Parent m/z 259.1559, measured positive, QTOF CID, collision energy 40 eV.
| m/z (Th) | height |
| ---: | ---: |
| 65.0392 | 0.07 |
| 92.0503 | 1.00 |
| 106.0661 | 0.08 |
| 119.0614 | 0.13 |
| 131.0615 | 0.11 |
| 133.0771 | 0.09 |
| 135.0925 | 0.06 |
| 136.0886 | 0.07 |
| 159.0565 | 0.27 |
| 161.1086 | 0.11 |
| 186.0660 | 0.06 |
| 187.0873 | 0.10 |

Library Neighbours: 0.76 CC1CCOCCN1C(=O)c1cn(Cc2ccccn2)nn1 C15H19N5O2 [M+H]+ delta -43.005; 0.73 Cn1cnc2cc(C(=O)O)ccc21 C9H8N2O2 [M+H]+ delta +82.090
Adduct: [M+H]+
Formula: C14H18N4O
Fragments: 136.0886 C7H10N3+, 133.0771 C8H9N2+, 119.0614 C7H7N2+, 106.0661 C7H8N+, 92.0503 C6H6N+
Smiles: CCOc1cc(N(CC)Cc2ccccn2)ncn1
